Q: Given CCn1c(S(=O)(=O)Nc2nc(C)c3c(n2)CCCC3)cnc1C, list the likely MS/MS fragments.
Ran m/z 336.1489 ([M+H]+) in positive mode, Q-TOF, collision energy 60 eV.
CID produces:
m/z;Intensity
83.0612;23
94.0659;48
109.0768;60
111.0925;31
121.0764;20
135.0800;73
148.0881;29
162.1037;100
